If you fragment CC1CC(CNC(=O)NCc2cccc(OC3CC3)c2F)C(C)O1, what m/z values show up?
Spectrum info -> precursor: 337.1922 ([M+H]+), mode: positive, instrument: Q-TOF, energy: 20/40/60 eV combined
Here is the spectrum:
m/z  intensità  assegnazione
67.055  0.02  C5H7+
69.070  0.04  C5H9+
86.097  0.04  C5H12N+
91.055  0.09
95.086  0.16  C7H11+
109.045  0.09  C7H6F+
112.112  0.29  C7H14N+
113.096  0.10  C7H13O+
115.055  0.16  C9H7+
117.070  0.10  C9H9+
125.040  0.03  C7H6FO+
130.123  0.86  C7H16NO+
145.065  0.08  C10H9O+
165.071  0.74  C10H10FO+
182.098  0.44  C10H13FNO+
225.104  0.09  C11H14FN2O2+
237.104  0.20  C12H14FN2O2+
293.166  0.07  C16H22FN2O2+
319.182  0.19  C18H24FN2O2+
337.192  1.00  C18H26FN2O3+
CCS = 179.6
